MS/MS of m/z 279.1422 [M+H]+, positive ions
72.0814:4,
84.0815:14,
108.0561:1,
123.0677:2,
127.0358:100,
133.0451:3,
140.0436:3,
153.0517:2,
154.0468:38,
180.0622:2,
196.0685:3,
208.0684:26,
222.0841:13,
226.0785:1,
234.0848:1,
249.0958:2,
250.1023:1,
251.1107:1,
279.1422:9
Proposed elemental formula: C14H16F2N4
For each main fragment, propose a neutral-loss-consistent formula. 208.0684 C10H8F2N3+; 127.0358 C7H5F2+; 84.0815 C5H10N+
Report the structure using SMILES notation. CCN1CCn2c(Cc3c(F)cccc3F)nnc2C1
Instrument: Bruker timsTOF Pro 2
Collision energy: 40 eV
Collision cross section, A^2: 160.6
